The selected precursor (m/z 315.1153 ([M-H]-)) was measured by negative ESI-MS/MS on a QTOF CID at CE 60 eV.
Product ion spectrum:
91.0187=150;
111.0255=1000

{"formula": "C17H17FN2O3", "smiles": "O=C(O)c1ccc(N2CCC(Oc3ccc(F)cc3)CC2)nc1"}
